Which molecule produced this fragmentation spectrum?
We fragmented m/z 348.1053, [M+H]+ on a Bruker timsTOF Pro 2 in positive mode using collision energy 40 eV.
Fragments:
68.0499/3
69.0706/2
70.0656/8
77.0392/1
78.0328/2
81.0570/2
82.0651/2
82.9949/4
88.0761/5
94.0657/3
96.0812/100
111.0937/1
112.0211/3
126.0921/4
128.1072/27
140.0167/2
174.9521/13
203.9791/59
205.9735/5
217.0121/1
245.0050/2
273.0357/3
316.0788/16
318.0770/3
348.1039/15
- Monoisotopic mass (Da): 347.0973
- Ion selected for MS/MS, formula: C13H22N3O4S2+
- Propose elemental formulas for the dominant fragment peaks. 316.0788 C12H18N3O3S2+; 203.9791 C6H6NO3S2+; 174.9521 C5H3O3S2+; 128.1072 C7H14NO+; 96.0812 C6H10N+
- How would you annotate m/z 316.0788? C12H18N3O3S2+
- What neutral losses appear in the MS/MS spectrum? CH4O (methanol) to 316.0788
- Are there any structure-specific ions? 70.0656 = pyrrolinium (proline/pyrrolidine immonium)
- Provide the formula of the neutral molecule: C13H21N3O4S2
- Total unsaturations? 5
- Functional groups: amide; methoxy; tertiary amine; sulfonamide; pyrrolidine; thiophene
- Proposed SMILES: CNS(=O)(=O)c1csc(C(=O)NC2CCN(CCOC)C2)c1
